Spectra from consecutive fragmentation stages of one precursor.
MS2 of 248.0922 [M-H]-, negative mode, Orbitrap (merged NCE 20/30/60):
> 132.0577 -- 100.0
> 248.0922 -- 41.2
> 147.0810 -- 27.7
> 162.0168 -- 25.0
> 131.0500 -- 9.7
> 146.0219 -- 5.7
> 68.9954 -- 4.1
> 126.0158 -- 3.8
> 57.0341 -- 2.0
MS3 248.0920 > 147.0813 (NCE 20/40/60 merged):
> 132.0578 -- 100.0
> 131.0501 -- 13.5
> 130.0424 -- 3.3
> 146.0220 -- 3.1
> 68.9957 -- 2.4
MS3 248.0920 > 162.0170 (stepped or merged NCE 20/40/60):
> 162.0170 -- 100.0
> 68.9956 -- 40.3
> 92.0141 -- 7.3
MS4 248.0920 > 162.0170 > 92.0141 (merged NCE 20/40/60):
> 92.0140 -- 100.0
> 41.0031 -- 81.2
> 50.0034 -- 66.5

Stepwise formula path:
C13H14NO4- -(C3H3NO3)-> C10H11O-
Question: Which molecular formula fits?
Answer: C13H15NO4
Question: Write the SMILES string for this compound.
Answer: COc1ccc(C2C(C(=O)O)CC(=O)N2C)cc1
